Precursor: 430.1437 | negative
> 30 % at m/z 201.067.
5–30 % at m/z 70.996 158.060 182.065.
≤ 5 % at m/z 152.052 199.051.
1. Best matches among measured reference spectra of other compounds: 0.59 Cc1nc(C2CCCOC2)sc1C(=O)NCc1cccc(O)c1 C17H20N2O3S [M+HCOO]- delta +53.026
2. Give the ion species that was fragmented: [M+HCOO]-
3. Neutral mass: 385.1460
4. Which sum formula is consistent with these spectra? C20H23N3O3S
5. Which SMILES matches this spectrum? Cc1nc(C2CCCOC2)sc1C(=O)N1Cc2ccccc2CC1C(N)=O
6. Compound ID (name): (3S)-2-[4-methyl-2-(oxan-3-yl)-1,3-thiazole-5-carbonyl]-1,2,3,4-tetrahydroisoquinoline-3-carboxamide
7. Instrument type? Bruker timsTOF Pro 2
8. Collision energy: 40 eV
9. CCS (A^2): 201.2
